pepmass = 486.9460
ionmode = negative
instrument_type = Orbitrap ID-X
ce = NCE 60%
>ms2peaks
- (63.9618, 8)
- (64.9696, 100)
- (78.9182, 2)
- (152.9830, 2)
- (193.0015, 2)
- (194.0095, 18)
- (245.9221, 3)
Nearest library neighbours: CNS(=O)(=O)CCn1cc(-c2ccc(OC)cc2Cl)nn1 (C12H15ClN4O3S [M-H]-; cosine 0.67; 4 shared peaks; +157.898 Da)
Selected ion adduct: [M+HCOO]-
What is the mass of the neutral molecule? 441.9479
What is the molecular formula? C16H15BrN2O2S3
What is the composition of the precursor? C17H16BrN2O4S3-
Fragment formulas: 194.0095 C9H8NS2-; 64.9696 HO2S-; 63.9618 O2S-
Can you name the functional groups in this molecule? sulfonamide; benzene ring; thiophene; thiazole; aryl bromide
Q: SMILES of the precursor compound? Cc1nc(-c2cc(S(=O)(=O)NCc3ccc(Br)cc3)c(C)s2)cs1
Identity: N-[(4-bromophenyl)methyl]-2-methyl-5-(2-methyl-1,3-thiazol-4-yl)thiophene-3-sulfonamide
